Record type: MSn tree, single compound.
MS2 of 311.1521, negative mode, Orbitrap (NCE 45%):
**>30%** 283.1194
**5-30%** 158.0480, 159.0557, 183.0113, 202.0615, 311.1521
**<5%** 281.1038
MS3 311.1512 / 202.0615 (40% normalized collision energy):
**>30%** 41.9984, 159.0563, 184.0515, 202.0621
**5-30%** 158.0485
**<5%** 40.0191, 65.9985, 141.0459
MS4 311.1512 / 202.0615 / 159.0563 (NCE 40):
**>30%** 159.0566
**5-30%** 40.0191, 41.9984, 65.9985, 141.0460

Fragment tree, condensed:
C17H19N4O2-, minus C7H11N gives C10H8N3O2-, minus CHNO gives C9H7N2O-
Question: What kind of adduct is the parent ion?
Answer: [M-H]-
Question: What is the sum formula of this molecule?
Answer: C17H20N4O2
Question: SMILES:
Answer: Cc1nc2cc(C(=O)NC3CCNC34CCC4)ccc2c(=O)[nH]1
